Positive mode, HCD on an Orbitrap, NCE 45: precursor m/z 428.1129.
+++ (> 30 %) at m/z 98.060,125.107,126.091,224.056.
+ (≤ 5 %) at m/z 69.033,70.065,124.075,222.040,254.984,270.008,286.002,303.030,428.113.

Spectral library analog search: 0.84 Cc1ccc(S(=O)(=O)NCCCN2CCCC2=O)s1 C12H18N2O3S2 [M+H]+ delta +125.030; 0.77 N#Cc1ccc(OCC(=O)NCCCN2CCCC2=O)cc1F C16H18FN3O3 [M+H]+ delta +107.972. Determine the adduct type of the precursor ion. [M+H]+. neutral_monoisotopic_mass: 427.1058. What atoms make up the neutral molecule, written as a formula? C18H25N3O3S3. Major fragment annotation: 270.008 C11H12NOS3+; 224.056 C11H14NS2+; 126.091 C7H12NO+; 125.107 C7H13N2+; 98.060 C5H8NO+. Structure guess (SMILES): N(CCCN1CCCC1=O)S(=O)(=O)c1cc(-c2nc(C(C)(C)C)cs2)cs1.
